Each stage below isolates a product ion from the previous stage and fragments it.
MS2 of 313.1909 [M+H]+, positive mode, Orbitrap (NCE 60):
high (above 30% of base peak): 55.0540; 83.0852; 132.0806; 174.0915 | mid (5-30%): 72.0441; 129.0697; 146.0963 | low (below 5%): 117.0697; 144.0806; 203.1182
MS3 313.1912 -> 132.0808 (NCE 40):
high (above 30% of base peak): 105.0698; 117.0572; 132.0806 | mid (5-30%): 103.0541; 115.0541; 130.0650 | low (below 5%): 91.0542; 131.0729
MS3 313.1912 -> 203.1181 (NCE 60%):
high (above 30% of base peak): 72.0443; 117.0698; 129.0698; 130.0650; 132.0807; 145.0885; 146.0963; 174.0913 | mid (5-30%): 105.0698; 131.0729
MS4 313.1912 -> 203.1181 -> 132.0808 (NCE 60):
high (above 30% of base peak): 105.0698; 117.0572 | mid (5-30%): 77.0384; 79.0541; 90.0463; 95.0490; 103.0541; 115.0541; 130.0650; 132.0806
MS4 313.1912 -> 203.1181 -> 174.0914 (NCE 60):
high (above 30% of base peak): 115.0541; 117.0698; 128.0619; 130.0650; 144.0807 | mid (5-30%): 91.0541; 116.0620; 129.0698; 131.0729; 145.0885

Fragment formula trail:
C19H25N2O2+ -(C10H15NO2)-> C9H10N+
C19H25N2O2+ -(C7H10O)-> C12H15N2O+ -(C3H5NO)-> C9H10N+
C19H25N2O2+ -(C7H10O)-> C12H15N2O+ -(CH3N)-> C11H12NO+
{"formula": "C19H24N2O2", "class": "Organoheterocyclic compounds > Tetrahydroisoquinolines", "name": "Praziquantel", "smiles": "C1CCCC(C(=O)N2CC(=O)N3CCc4ccccc4C3C2)C1"}
